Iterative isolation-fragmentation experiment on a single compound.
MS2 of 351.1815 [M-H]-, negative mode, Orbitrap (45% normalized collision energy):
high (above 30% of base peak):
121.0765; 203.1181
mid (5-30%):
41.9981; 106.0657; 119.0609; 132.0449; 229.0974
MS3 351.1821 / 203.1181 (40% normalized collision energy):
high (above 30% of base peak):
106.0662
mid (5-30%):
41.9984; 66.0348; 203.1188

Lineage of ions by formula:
C20H23N4O2-, minus C8H8N2O gives C12H15N2O-
Q: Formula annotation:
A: C20H24N4O2
Q: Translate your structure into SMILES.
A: Cc1ccc(C(=O)NCC2CC2)cc1NC(=O)c1cnn2c1CCCC2
